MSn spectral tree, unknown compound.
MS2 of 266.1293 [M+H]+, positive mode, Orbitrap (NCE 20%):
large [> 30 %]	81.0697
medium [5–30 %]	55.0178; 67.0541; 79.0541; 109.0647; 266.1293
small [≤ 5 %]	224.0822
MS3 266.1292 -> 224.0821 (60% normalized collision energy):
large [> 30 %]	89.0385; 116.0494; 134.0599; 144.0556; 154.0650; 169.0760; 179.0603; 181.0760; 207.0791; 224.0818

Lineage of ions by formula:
C16H16N3O+ -(C3H6)-> C13H10N3O+
Question: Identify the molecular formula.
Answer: C16H15N3O
Question: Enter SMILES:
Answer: c1cc(-c2noc(C3CC3C3CC3)n2)c2cc[nH]c2c1
Question: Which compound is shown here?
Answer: 4-{5-[(1R,2S)-[1,1'-bi(cyclopropane)]-2-yl]-1,2,4-oxadiazol-3-yl}-1H-indole
